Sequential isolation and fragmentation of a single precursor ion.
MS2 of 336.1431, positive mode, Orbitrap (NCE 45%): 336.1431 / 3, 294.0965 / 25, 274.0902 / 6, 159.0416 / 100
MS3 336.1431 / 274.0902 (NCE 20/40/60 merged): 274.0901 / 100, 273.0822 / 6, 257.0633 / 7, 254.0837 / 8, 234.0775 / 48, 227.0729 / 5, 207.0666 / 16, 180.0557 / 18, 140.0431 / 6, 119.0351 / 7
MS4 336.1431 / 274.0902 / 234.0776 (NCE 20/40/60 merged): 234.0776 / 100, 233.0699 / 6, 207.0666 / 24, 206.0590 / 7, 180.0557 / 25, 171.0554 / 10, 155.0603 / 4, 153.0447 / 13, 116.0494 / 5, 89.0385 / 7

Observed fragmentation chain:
C16H17F3N5+, minus C3H7F gives C13H10F2N5+, minus F2H2 gives C13H8N5+
Q: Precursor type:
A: [M+H]+
Q: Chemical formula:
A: C16H16F3N5
Q: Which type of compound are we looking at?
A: Organoheterocyclic compounds > Imidazopyrimidines > Purines and purine derivatives
Q: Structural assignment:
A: CC(C)n1cnc2c(NCc3cccc(C(F)(F)F)c3)ncnc21
Q: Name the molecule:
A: Longdaysin
